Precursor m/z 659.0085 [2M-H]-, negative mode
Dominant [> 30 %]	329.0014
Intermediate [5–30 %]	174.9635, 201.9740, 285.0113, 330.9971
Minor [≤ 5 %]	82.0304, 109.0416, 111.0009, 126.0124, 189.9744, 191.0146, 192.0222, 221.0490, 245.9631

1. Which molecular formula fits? C12H11ClN2O5S
2. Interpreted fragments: 82.0304 C4H4NO-
3. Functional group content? carboxylic acid; sulfonamide; benzene ring; aryl chloride
4. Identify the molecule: 3-chloro-5-{[(5-methyl-1,2-oxazol-3-yl)methyl]sulfamoyl}benzoic acid
5. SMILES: Cc1cc(CNS(=O)(=O)c2cc(Cl)cc(C(=O)O)c2)no1
6. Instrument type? Bruker timsTOF Pro 2
7. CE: stepped 20/40/60 eV
8. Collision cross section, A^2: 227.7
